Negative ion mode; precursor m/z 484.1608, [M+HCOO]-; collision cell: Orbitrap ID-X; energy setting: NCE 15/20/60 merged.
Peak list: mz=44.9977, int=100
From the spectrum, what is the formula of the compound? C23H20F3N5O. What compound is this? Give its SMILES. N#Cc1ccc(N2CCCN(C(=O)c3ccn(-c4cccc(C(F)(F)F)c4)n3)CC2)cc1.
